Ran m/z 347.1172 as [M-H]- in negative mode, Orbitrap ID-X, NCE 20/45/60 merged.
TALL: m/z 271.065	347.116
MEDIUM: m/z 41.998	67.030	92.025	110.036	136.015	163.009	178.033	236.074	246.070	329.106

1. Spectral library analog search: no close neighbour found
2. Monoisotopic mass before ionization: 348.1256
3. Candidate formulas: C15H24O7S (+0.6 ppm), C11H27Cl2N4O2P (-1.1 ppm), C16H20N4O3S (-3.3 ppm), C10H19F3N4O6 (-3.4 ppm), C16H25FO3S2 (+4.5 ppm); 43 CHNOPSFCl formulas within 5 ppm
4. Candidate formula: C16H20N4O3S
5. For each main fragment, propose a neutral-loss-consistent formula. 329.106 C16H17N4O2S-, 271.065 C13H11N4OS-, 246.070 C12H12N3OS-, 178.033 C9H8NOS-, 110.036 C4H4N3O-
6. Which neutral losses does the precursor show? H2O (water) to 329.106
7. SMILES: CC1(C)Cc2c(sc(NC(=O)c3ccn[nH]3)c2C(N)=O)C(C)(C)O1
